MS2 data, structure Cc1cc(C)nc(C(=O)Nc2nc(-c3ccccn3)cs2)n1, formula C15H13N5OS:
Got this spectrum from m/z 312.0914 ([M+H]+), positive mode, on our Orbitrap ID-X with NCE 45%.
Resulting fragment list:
Dominant (>30%) | 109.076 125.071 204.023
Intermediate (5-30%) | 107.060 294.081
Minor (<5%) | 66.034 67.029 312.091
